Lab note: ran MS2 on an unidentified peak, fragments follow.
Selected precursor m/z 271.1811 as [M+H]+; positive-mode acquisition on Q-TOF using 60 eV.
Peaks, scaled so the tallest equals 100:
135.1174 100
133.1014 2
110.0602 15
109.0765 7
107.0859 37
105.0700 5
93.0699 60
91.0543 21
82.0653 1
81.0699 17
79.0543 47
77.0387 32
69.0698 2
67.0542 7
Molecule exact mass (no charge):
270.1732
Parent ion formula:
C17H23N2O+
Main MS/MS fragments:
135.1174 C10H15+, 93.0699 C7H9+, 79.0543 C6H7+
Loss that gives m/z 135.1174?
C7H8N2O
Formula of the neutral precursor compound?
C17H22N2O
Determine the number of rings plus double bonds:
8
Functional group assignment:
amide; pyridine
In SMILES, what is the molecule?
Cc1cnccc1NC(=O)C12CC3CC(CC(C3)C1)C2
Library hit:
N-(3-methylpyridin-4-yl)adamantane-1-carboxamide
